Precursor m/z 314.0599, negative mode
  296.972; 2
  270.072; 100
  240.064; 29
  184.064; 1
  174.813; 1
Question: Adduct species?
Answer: [M-H]-
Question: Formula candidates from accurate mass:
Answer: C14H15ClFNO4 (-0.6 ppm), C10H14ClN7OS (+0.9 ppm), C12H20ClF2NS2 (-7.0 ppm), C9H19FN3O2PS2 (+10.0 ppm); 65 CHNOPSFCl formulas within 10 ppm
Question: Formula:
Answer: C14H15ClFNO4
Question: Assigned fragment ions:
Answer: 270.072 C13H14ClFNO2-; 240.064 C14H10NO3-
Question: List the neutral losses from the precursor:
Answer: CO2 (carbon dioxide) to 270.072
Question: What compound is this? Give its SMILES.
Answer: O=C(CC1CCCO1)NC(C(=O)O)c1ccc(Cl)c(F)c1
Question: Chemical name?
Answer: 2-(4-chloro-3-fluorophenyl)-2-[2-(oxolan-2-yl)acetamido]acetic acid
Question: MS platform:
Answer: Bruker timsTOF Pro 2
Question: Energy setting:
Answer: 20 eV
Question: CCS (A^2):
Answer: 259.9
